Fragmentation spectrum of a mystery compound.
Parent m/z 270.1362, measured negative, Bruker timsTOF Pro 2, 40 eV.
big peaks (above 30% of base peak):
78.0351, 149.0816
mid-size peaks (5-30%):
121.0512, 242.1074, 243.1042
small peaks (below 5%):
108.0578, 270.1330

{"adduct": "[M-H]-", "formula": "C14H17N5O", "groups": "amide; pyridine", "smiles": "Cn1c(CNC(=O)c2ccncc2)nnc1C1CCC1"}
